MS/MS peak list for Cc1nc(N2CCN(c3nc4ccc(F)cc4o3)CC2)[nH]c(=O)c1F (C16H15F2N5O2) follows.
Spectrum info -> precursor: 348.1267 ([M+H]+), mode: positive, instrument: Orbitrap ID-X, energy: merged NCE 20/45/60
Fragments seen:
# mz	RelativeIntensity	label
127.0302	4.3	C5H4FN2O+
128.0506	4.2
152.0506	6.8
153.0458	14.9	C7H6FN2O+
170.0724	58.3	C7H9FN3O+
179.0615	27.4	C9H8FN2O+
196.0880	23.4	C9H11FN3O+
197.0833	3.9	C8H10FN4O+
348.1265	100.0	C16H16F2N5O2+
